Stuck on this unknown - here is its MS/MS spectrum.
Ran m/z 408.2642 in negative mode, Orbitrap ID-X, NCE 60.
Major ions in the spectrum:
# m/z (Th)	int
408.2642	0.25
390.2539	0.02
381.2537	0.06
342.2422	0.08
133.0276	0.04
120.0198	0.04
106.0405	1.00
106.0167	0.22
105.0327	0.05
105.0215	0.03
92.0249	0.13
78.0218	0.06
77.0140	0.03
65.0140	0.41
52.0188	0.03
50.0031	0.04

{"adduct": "[M-H]-", "formula": "C25H35N3O2", "groups": "ketone, alcohol, nitrile, pyrazole, steroid-type tetracycle", "name": "Zuranolone", "smiles": "C12CCC(C(=O)Cn3cc(C#N)cn3)C1(C)CCC1C3CCC(C)(O)CC3CCC12"}
